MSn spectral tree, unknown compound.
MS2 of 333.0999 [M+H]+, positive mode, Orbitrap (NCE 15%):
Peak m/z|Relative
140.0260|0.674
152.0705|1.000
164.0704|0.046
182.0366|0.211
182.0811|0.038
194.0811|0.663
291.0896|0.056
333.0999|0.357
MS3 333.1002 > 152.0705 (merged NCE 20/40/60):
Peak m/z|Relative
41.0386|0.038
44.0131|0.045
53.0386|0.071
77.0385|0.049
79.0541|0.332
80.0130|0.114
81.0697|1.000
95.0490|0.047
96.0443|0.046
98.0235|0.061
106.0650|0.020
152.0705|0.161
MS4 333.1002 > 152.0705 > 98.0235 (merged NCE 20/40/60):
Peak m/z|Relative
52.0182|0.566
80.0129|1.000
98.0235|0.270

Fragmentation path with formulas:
C17H18ClN2O3+ -(C9H8ClNO)-> C8H10NO2+ -(C4H6)-> C4H4NO2+
What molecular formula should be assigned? C17H17ClN2O3. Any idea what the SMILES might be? CC(=O)N(CN1C(=O)C2CC=CCC2C1=O)c1cccc(Cl)c1. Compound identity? N-(3-Chloro-phenyl)-N-(1,3-dioxo-1,3,3a,4,7,7a-hexahydro-isoindol-2-ylmethyl)-acetamide.
